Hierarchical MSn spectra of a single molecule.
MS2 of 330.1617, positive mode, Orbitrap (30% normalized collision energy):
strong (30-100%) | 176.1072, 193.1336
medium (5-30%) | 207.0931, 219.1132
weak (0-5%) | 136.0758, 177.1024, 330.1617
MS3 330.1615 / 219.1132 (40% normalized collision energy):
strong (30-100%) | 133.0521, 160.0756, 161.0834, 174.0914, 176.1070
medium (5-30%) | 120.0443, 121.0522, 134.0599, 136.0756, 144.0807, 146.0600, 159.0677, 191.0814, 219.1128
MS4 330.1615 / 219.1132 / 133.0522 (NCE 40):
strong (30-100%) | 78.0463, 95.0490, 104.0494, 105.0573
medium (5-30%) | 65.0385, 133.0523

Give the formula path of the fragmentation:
C18H21FN3O2+, minus C6H6FN gives C12H15N2O2+, minus C4H8NO gives C8H7NO+
Question: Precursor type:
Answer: [M+H]+
Question: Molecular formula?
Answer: C18H20FN3O2
Question: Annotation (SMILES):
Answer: c1(NC(=O)NC2CCN(c3ccccc3OC)C2)cccc(F)c1
